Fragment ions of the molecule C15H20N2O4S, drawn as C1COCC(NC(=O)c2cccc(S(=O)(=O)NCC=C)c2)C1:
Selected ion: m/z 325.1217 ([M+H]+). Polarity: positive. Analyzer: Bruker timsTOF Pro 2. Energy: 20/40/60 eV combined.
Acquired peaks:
ProductMz	77.039	93.034	105.034	115.055	120.021	121.029	154.043	168.996	224.038	262.100	307.113	325.122
Rel. Int.	15.6	4.7	46.9	17.2	6.7	17.4	5.9	25.0	43.0	7.2	8.3	100.0
